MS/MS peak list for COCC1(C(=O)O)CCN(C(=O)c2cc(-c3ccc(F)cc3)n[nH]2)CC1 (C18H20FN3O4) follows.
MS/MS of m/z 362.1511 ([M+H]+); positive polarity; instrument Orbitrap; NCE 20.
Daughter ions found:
362.1502 100 C18H21FN3O4+
316.1455 90 C17H19FN3O2+
284.1192 38 C16H15FN3O+
207.0564 31
156.1017 30 C8H14NO2+
344.1400 19 C18H19FN3O3+
96.0806 14 C6H10N+
218.0724 13 C11H9FN3O+
128.1068 8 C7H14NO+
174.1124 8 C8H16NO3+
230.0811 2
